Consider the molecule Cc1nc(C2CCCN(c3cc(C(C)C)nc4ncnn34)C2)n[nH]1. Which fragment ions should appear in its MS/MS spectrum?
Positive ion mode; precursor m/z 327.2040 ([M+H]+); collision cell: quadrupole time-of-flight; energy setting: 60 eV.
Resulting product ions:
79.054 (23), 92.049 (49), 94.065 (24), 95.035 (82), 96.055 (32, C4H6N3+), 110.071 (43, C5H8N3+), 122.070 (42, C6H8N3+), 134.071 (71, C7H8N3+), 135.079 (36, C7H9N3+), 136.087 (34, C7H10N3+), 137.082 (30, C6H9N4+), 148.086 (26, C8H10N3+), 150.103 (80, C8H12N3+), 161.081 (25, C8H9N4+), 162.078 (41, C7H8N5+), 174.078 (49, C8H8N5+), 175.087 (61, C8H9N5+), 178.109 (27, C8H12N5+), 190.109 (100, C9H12N5+), 311.173 (46, C15H19N8+)
Collision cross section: 176.8
